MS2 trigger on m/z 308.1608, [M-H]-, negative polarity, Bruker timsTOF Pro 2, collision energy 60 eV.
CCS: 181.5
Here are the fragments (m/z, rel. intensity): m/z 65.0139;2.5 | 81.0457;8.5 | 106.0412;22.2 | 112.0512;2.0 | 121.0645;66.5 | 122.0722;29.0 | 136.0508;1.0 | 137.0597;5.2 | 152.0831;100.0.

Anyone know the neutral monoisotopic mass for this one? 309.1689. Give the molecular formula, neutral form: C15H23N3O4. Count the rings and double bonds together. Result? 6. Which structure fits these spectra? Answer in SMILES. COCc1nc(C)cc(NCC(C(=O)O)C2CCOCC2)n1.
